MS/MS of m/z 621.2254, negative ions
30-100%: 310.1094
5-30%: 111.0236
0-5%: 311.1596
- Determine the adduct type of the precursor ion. [2M-H]-
- Elemental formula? C15H18FNO5
- Precursor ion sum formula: C30H35F2N2O10-
- Structural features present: carboxylic acid; amide; benzene ring; morpholine; aryl fluoride
- SMILES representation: CCC(Oc1ccccc1F)C(=O)N1CCOCC1C(=O)O
- Which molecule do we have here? 4-[2-(2-fluorophenoxy)butanoyl]morpholine-3-carboxylic acid
- Which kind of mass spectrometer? Bruker timsTOF Pro 2
- Energy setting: 20 eV
- CCS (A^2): 239.3
